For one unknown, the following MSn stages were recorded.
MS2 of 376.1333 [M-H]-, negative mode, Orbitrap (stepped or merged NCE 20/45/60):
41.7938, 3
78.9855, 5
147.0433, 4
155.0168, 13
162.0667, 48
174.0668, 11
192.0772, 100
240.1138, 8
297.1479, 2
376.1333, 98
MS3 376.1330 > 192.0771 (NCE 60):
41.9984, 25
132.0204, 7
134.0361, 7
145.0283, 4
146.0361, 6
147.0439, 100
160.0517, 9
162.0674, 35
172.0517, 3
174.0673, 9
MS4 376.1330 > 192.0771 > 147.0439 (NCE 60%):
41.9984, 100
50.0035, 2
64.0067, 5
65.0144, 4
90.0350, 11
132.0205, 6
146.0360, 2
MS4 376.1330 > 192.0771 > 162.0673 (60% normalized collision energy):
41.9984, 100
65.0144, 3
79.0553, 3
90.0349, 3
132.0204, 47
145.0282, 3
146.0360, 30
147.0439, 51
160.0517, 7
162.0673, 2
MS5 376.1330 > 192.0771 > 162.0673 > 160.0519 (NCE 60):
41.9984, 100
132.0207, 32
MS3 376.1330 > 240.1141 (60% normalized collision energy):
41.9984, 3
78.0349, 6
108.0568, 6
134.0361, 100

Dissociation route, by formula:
C18H22N3O4S- -(C9H12O2S)-> C9H10N3O2- -(C2H5O)-> C7H5N3O-
C18H22N3O4S- -(C9H12O2S)-> C9H10N3O2- -(CH2O)-> C8H8N3O- -(H2)-> C8H6N3O-
C18H22N3O4S- -(C4H8O3S)-> C14H14N3O-
{"formula": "C18H23N3O4S", "smiles": "CCc1ccc(S(C)(=O)=O)cc1C(=O)Nc1cc(C2CCOCC2)[nH]n1"}
